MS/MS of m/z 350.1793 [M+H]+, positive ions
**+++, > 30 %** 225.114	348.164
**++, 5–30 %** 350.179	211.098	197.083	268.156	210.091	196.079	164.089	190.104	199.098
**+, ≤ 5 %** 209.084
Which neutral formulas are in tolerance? C17H21F2N5O (+1.7 ppm), C11H23N7O6 (+3.0 ppm), C17H29F2NS2 (+3.1 ppm), C17H24FN5S (-4.6 ppm), C16H31NO3S2 (-7.2 ppm); 39 CHNOPSFCl formulas within 10 ppm. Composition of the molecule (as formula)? C17H21F2N5O. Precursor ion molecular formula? C17H22F2N5O+. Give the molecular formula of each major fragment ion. 225.114 C13H13N4+; 211.098 C12H11N4+; 199.098 C11H11N4+; 190.104 C9H14F2NO+; 164.089 C7H12F2NO+. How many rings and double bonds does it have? 9. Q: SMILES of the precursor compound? FC(F)COCCN1CCC(c2nccc(-c3cncnc3)n2)CC1. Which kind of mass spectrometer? Bruker timsTOF Pro 2. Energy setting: 40 eV. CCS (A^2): 179.9.
